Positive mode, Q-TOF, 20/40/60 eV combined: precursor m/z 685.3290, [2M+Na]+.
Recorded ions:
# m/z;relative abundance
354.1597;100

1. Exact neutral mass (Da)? 331.1696
2. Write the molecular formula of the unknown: C18H22FN3O2
